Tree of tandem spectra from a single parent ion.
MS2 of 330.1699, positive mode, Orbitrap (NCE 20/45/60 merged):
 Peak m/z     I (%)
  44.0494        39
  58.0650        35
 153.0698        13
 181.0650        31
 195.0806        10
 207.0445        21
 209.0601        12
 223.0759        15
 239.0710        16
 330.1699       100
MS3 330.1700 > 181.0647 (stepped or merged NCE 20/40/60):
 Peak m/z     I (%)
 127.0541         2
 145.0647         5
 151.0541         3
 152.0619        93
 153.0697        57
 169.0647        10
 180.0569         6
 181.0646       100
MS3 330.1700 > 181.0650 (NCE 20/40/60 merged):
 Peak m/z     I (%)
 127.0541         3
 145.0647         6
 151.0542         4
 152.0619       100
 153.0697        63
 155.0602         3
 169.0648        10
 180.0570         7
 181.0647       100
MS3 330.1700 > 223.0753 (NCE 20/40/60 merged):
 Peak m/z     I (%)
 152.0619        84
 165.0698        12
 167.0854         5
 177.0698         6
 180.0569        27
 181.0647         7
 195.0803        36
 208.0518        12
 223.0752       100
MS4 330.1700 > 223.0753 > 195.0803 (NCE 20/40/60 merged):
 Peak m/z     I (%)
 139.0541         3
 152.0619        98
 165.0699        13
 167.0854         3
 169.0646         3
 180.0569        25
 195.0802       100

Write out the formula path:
C19H24NO4+ -(C6H15NO3)-> C13H9O+
C19H24NO4+ -(C6H15NO3)-> C13H9O+
C19H24NO4+ -(C4H13NO2)-> C15H11O2+ -(CO)-> C14H11O+
Question: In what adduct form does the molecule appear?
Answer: [M+H]+
Question: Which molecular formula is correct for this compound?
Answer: C19H23NO4
Question: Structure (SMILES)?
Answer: COC1=CC2C3Cc4ccc(OC)c(O)c4C2(CCN3C)CC1=O
Question: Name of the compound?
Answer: Sinomenine
Question: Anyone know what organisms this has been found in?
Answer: Sinomenium acutum, Stephania cephalantha
